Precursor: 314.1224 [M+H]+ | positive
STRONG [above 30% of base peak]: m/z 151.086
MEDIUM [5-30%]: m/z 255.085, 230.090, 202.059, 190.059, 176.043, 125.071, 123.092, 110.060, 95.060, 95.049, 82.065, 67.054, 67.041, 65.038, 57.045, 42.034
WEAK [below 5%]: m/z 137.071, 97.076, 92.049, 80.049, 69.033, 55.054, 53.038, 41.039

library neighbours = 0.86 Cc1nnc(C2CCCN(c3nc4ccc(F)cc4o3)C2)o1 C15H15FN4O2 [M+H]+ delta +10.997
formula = C13H14F3N5O
precursor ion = C13H15F3N5O+
groups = piperidine; pyrimidine; trifluoromethyl
smiles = Cc1nnc(C2CCCN(c3nccc(C(F)(F)F)n3)C2)o1
instrument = Orbitrap ID-X
collision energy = NCE 60
